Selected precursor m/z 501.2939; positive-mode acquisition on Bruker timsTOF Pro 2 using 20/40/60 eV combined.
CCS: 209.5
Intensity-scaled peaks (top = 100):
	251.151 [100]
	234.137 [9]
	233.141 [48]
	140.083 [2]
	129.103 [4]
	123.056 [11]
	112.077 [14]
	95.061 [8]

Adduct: [2M+H]+
Neutral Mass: 250.1430
Formula: C12H18N4O2
Fragments: 251.151 C12H19N4O2+, 233.141 C12H17N4O+, 129.103 C6H13N2O+, 123.056 C6H7N2O+, 112.077 C6H10NO+, 95.061 C5H7N2+
Smiles: Cc1cc(CC(=O)NC2CCC(=O)NC2C)n[nH]1
